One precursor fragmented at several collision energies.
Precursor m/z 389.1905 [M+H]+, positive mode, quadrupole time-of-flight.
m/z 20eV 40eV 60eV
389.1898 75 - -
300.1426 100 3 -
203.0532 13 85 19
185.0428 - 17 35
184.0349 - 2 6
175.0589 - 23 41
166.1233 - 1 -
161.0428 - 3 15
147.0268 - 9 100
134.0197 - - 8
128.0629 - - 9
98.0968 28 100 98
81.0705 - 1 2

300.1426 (C18H22NOS+) dominates at low energy and 147.0268 (C9H7S+) at high energy.
FRAGMENTS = 300.1426 C18H22NOS+; 203.0532 C12H11OS+; 185.0428 C12H9S+; 175.0589 C11H11S+; 161.0428 C10H9S+; 147.0268 C9H7S+; 98.0968 C6H12N+
FORMULA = C21H28N2O3S
SMILES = CN(CC(=O)O)C1CCCN(C(=O)CCCc2csc3ccccc23)CC1
